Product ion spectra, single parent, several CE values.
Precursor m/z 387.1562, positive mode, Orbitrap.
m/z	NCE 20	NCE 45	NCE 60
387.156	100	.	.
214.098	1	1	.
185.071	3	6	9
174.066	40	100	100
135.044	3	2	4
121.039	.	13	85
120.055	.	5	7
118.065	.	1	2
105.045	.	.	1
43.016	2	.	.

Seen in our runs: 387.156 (C21H19N6O2+) tops the low-energy scan, 174.066 (C9H8N3O+) tops the high-energy scan.
Precursor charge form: [M+H]+. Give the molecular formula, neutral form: C21H18N6O2. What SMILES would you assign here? Cc1c(C(=O)N2CC(c3nc(-c4ccncc4)no3)C2)cnn1-c1ccccc1.
